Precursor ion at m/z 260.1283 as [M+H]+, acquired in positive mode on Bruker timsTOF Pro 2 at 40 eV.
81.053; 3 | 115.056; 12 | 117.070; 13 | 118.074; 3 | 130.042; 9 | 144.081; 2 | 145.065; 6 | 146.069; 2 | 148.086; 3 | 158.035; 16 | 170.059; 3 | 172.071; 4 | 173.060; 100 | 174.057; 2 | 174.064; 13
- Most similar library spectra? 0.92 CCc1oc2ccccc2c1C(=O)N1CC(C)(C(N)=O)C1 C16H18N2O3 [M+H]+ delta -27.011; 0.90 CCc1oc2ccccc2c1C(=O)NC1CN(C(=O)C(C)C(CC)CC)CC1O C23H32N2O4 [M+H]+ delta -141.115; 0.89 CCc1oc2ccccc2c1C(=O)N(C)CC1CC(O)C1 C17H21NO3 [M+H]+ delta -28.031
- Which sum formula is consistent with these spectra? C15H17NO3
- What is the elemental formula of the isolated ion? C15H18NO3+
- Canonical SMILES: CCc1oc2ccccc2c1C(=O)NC1CCOC1
